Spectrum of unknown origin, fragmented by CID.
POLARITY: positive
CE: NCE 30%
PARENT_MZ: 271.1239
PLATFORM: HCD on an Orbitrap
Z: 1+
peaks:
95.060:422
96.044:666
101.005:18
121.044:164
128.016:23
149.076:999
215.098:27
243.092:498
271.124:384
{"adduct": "[M+H]+", "neutral_mass": "270.1168", "precursor_ion": "C16H16FN2O+", "fragments": "243.092 C14H12FN2O+, 149.076 C10H10F+, 121.044 C8H6F+, 96.044 C5H6NO+, 95.060 C5H7N2+", "neutral_losses": "C2H4 (ethylene) to 243.092", "formula": "C16H15FN2O", "rdbe": "10", "groups": "amide, benzene ring, pyridine, aryl fluoride", "smiles": "O=C(Nc1ccncc1)C1(c2ccc(F)cc2)CCC1", "name": "1-(4-fluorophenyl)-N-(pyridin-4-yl)cyclobutane-1-carboxamide"}
